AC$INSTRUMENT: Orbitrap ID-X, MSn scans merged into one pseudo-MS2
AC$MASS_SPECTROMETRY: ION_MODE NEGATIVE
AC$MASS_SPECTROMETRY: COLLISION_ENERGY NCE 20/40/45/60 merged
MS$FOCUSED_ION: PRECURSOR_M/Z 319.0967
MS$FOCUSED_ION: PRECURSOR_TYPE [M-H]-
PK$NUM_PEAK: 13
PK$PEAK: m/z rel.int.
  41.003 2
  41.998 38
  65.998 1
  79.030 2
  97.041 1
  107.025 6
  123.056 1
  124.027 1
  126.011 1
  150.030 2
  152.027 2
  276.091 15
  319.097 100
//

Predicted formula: C15H17ClN4O2. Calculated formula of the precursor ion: C15H16ClN4O2-. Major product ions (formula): 107.025 C5H3N2O-; 41.998 CNO-. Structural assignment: O=c1cc(CN2CCN(c3ccc(Cl)cc3)CC2)[nH]c(=O)[nH]1.
